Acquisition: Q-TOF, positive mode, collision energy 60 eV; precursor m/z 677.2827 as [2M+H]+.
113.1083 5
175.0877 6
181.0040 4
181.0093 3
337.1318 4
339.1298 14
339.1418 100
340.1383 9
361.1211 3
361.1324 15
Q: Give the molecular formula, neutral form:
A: C18H18N4O3
Q: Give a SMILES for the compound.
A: CC(NC(=O)CCc1ccc2c(c1)OCO2)c1nnc2ccccn12
Q: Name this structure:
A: 3-(1,3-dioxaindan-5-yl)-N-(1-{[1,2,4]triazolo[4,3-a]pyridin-3-yl}ethyl)propanamide
